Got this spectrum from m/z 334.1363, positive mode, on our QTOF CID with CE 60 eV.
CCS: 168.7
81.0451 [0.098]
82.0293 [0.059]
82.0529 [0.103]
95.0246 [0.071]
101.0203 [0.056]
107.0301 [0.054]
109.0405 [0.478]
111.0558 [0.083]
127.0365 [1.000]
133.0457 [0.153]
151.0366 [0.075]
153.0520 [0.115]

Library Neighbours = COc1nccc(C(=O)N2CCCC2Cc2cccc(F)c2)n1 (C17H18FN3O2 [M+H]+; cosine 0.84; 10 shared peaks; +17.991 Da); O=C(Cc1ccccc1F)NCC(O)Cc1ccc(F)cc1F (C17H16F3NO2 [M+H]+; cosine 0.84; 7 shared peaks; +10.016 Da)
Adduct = [M+H]+
Candidate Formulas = C17H17F2N3O2 (+0.4 ppm), C14H18F3N3O3 (-3.0 ppm), C10H23NO11 (+5.7 ppm), C14H21F2N3O2S (-9.7 ppm); 54 CHNOPSFCl formulas within 10 ppm
Formula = C17H17F2N3O2
Name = 4-{2-[(2,5-difluorophenyl)methyl]pyrrolidine-1-carbonyl}-2-methoxypyrimidine
Smiles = COc1nccc(C(=O)N2CCCC2Cc2cc(F)ccc2F)n1
